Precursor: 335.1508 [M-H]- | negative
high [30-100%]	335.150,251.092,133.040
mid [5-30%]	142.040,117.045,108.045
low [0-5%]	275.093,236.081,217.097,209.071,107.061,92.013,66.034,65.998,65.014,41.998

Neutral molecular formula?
C19H20N4O2
Major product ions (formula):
251.092 C14H11N4O-; 142.040 C8H4N3-; 108.045 C6H6NO-
Name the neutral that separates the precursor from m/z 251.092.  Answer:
C5H8O
RDBE:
12
Best-matching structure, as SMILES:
Oc1cccc(Nc2nc(NCC3CCCO3)c3ccccc3n2)c1
Annotated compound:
GNF-Pf-2034
Instrument:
Orbitrap ID-X
Which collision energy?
NCE 20/45/60 merged
